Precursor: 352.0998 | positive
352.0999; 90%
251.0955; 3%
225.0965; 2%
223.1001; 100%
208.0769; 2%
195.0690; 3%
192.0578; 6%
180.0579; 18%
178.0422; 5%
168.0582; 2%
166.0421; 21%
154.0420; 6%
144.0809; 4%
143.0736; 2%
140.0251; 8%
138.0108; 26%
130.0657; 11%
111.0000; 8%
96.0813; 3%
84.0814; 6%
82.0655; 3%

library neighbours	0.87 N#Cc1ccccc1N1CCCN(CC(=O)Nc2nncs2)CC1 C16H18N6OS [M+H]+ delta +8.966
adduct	[M+H]+
candidate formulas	C15H18ClN5OS (+1.3 ppm), C11H17N3O10 (+3.2 ppm), C13H14FN7O2S (+3.3 ppm), C7H17Cl2F2N9O (+6.9 ppm), C9H18Cl2F3N7 (-7.9 ppm); 97 CHNOPSFCl formulas within 10 ppm
formula	C15H18ClN5OS
precursor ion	C15H19ClN5OS+
fragments	223.1001 C12H16ClN2+, 192.0578 C11H11ClN+, 180.0579 C10H11ClN+, 166.0421 C9H9ClN+, 154.0420 C8H9ClN+, 138.0108 C7H5ClN+, 130.0657 C9H8N+, 111.0000 C6H4Cl+
name	2-[4-(2-chlorophenyl)-1,4-diazepan-1-yl]-N-(1,3,4-thiadiazol-2-yl)acetamide
smiles	O=C(CN1CCCN(c2ccccc2Cl)CC1)Nc1nncs1
instrument	Bruker timsTOF Pro 2
collision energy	20/40/60 eV combined
ccs	178.9
